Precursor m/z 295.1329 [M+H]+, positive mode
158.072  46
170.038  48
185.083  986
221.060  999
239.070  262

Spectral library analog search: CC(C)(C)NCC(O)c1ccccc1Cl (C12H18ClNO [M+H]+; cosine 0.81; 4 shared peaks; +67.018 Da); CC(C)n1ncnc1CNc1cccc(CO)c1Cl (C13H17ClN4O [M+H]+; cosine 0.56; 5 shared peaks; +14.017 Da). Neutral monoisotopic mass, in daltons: 294.1247. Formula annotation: C14H19ClN4O. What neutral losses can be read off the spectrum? C4H8 (butene) to 239.070. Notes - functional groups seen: alcohol; aniline nitrogen; benzene ring; aryl chloride. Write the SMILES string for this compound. CC(C)(C)n1ncnc1CNc1cc(CO)ccc1Cl. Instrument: Bruker timsTOF Pro 2. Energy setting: 20 eV. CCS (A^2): 167.4.
